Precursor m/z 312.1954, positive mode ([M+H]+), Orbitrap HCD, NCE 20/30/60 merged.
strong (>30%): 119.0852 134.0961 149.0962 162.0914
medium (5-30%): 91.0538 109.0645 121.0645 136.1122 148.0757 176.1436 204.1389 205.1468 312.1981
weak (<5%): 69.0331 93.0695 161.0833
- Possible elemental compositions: C20H25NO2 (-1.3 ppm), C13H25N7S (-3.5 ppm), C15H28F3NS (-4.3 ppm), C14H31Cl2N3 (-4.4 ppm); 12 CHNOPSFCl formulas within 5 ppm
- What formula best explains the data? C20H25NO2
- In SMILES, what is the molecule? CCC(Oc1cccc(C)c1)C(=O)Nc1c(C)cc(C)cc1C
- What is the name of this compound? 2-(3-methylphenoxy)-N-(2,4,6-trimethylphenyl)butanamide
